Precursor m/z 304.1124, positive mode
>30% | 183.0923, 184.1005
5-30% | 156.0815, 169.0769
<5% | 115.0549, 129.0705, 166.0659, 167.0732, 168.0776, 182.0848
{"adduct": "[M+H]+", "formula": "C15H17N3O2S", "groups": "sulfonamide, benzene ring, pyridine", "smiles": "Nc1cncc(-c2cccc(CN3CCCS3(=O)=O)c2)c1", "name": "2-{[3-(5-aminopyridin-3-yl)phenyl]methyl}-1lambda6,2-thiazolidine-1,1-dione", "instrument": "Bruker timsTOF Pro 2", "collision_energy": "60 eV", "ccs": "172.8"}
